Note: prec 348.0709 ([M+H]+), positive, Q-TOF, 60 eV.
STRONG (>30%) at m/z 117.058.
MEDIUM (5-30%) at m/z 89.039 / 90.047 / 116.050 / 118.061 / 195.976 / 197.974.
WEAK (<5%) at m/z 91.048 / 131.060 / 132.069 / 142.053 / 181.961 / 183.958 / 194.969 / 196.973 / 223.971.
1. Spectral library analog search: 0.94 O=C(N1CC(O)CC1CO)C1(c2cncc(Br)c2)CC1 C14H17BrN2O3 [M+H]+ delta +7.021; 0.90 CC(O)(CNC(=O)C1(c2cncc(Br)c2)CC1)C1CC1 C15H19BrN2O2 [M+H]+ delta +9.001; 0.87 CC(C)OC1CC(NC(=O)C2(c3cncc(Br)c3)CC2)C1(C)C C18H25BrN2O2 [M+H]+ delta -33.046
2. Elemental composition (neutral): C16H18BrN3O
3. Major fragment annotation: 195.976 C8H7BrN+, 181.961 C7H5BrN+, 117.058 C8H7N+, 116.050 C8H6N+
4. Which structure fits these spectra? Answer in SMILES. Brc1cncc(C2(c3nc(C4CCCCC4)no3)CC2)c1
